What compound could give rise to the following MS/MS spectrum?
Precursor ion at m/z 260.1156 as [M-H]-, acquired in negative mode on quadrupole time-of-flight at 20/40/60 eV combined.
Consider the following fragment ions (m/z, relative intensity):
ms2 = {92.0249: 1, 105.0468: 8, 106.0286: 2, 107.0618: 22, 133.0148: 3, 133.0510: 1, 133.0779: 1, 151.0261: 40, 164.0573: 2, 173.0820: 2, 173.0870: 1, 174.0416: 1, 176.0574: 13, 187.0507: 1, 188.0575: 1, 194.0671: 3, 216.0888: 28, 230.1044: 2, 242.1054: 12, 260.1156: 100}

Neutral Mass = 261.1226
Precursor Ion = C12H14N5O2-
Fragments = 242.1054 C12H12N5O-; 216.0888 C10H10N5O-; 194.0671 C7H8N5O2-; 176.0574 C7H6N5O-
Formula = C12H15N5O2
Groups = aniline nitrogen; morpholine; pyrazole; pyrimidine
Smiles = O=c1nc(N2CCOC3CCCC32)[nH]c2[nH]ncc12
